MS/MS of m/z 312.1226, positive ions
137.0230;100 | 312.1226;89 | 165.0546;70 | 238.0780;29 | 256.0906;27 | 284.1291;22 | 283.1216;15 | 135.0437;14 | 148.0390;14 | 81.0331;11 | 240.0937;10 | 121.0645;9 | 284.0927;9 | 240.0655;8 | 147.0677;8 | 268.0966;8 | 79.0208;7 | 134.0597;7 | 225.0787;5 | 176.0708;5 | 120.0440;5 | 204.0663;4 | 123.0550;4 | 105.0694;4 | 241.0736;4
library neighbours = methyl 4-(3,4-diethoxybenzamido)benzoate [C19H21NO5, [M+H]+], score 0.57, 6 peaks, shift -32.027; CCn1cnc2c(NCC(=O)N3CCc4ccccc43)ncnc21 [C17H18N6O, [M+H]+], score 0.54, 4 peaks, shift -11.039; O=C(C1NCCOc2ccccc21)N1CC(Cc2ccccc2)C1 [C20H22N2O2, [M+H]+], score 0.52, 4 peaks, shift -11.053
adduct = [M+H]+
formula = C18H17NO4
class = Phenol ethers
smiles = CCOc1ccc(-c2oncc2-c2ccc(OC)cc2)c(O)c1
instrument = Orbitrap ID-X
collision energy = NCE 20/30/60 merged
